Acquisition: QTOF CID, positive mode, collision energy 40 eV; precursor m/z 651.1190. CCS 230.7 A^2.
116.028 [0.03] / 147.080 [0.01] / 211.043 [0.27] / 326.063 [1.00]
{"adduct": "[2M+H]+", "formula": "C13H15N3O3S2", "precursor_ion": "C26H31N6O6S4+", "fragments": "116.028 C3H6N3S+", "groups": "sulfonamide, benzene ring", "smiles": "Cc1nnc(NS(=O)(=O)c2cccc3c2OC(C)(C)C3)s1"}
